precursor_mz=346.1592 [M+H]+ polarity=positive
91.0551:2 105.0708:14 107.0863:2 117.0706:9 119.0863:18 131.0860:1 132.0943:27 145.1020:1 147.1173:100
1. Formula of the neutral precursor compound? C18H23N3O2S
2. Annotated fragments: 147.1173 C11H15+, 132.0943 C10H12+, 119.0863 C9H11+
3. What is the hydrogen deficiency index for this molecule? 9
4. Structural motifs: lactam, thioether, benzene ring
5. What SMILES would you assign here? CC(C)(C)c1ccc(CSc2nnc(CN3CCCC3=O)o2)cc1
6. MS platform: Bruker timsTOF Pro 2
7. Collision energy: 40 eV
8. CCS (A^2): 191.2
